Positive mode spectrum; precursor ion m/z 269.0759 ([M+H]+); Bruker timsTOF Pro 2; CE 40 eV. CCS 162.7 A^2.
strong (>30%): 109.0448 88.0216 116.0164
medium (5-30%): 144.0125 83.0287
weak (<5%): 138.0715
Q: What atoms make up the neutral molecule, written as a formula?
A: C12H13FN2O2S
Q: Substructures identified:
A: amide; lactam; thioether; benzene ring; aryl fluoride
Q: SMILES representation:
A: C(C(=O)NCc1cccc(F)c1)N1CSCC1=O
